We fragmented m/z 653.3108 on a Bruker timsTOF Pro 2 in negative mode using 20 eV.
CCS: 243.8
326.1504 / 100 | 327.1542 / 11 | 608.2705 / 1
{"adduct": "[2M-H]-", "formula": "C18H21N3O3", "precursor_ion": "C36H41N6O6-", "fragments": "326.1504 C18H20N3O3-"}
